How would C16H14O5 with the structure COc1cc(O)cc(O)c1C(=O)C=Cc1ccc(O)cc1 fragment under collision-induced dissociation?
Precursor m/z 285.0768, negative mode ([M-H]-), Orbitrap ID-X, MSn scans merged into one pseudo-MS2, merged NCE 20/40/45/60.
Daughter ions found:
61.008,3|65.003,15|65.040,3|89.003,8|91.055,3|93.035,13|94.006,4|97.029,8|108.022,5|117.035,8|119.050,100|121.029,3|122.000,3|149.996,3|151.003,3|164.011,3|165.019,15|242.058,2|269.045,20|285.076,52
